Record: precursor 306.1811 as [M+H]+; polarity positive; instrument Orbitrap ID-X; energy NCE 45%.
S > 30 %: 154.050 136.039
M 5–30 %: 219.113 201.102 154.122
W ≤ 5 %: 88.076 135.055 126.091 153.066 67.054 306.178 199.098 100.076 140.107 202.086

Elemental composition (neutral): C16H23N3O3
In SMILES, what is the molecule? Cn1cccc(C(=O)NCC2(N3CCOCC3)CCC2)c1=O
